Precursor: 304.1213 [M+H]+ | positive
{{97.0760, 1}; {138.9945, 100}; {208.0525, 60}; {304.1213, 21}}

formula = C16H18ClN3O
groups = amide, benzene ring, pyrrolidine, pyrazole, aryl chloride
smiles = Cc1n[nH]c(C)c1C1CCCN1C(=O)c1ccccc1Cl
instrument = Orbitrap ID-X
collision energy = NCE 20%
